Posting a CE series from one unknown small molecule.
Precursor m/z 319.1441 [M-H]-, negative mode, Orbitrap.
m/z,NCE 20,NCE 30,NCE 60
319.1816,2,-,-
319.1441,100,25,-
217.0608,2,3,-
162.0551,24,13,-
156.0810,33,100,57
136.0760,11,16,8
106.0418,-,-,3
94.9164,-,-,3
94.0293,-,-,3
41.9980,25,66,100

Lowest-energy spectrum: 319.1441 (C20H19N2O2-) on top. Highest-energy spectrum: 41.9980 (CNO-) on top.
Q: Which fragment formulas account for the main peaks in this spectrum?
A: 162.0551 C9H8NO2-, 156.0810 C11H10N-, 136.0760 C8H10NO-, 41.9980 CNO-
Q: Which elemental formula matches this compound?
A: C20H20N2O2
Q: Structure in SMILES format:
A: O=C(NCCc1ccc(O)cc1)C(c1ccccc1)n1cccc1
